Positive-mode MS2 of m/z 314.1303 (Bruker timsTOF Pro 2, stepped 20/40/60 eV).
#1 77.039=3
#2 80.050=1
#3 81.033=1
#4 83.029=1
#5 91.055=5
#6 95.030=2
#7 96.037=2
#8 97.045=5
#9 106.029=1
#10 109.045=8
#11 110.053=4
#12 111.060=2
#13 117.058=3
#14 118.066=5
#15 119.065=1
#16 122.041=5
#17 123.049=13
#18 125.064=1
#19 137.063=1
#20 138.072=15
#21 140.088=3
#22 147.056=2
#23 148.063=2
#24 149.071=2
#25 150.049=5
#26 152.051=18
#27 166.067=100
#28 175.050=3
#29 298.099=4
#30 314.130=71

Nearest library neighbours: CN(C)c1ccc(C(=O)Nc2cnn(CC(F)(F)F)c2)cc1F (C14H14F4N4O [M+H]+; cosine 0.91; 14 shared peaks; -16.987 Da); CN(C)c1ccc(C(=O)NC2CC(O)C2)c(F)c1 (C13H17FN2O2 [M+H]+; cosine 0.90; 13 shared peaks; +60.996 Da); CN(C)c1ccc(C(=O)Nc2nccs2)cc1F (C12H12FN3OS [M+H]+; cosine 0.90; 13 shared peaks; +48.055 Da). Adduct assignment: [M+H]+. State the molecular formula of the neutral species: C17H16FN3O2. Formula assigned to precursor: C17H17FN3O2+. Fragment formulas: 166.067 C9H9FNO+, 152.051 C8H7FNO+, 138.072 C8H9FN+. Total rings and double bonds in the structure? 11. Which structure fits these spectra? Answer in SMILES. Cc1nc2ccc(NC(=O)c3ccc(N(C)C)c(F)c3)cc2o1.
